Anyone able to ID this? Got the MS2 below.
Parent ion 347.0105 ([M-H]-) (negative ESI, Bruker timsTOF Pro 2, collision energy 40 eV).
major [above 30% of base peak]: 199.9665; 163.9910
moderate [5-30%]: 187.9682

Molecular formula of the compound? C15H10Cl2N4O2. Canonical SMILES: O=C(NCc1nc(-c2ccccn2)no1)c1ccc(Cl)c(Cl)c1.
